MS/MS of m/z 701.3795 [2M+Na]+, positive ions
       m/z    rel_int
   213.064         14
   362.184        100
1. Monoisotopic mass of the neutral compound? 339.1947
2. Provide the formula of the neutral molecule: C20H25N3O2
3. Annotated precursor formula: C40H50N6NaO4+
4. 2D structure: Cc1ccc(C(C)N(C)C(=O)NCCc2cccc(C(N)=O)c2)cc1
5. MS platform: Bruker timsTOF Pro 2
6. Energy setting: stepped 20/40/60 eV
7. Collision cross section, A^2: 260.0
